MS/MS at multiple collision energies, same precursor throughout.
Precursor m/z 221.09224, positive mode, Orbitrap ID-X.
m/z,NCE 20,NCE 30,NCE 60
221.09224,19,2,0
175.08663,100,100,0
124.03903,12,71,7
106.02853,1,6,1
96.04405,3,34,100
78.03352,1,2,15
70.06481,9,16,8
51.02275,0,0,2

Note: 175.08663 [C10H11N2O+] is the top peak at low CE, replaced by 96.04405 [C5H6NO+] once the energy is high.
{"adduct": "[M+H]+", "formula": "C11H12N2O3", "smiles": "n1ccccc1C(=O)N1CCCC1C(=O)O"}
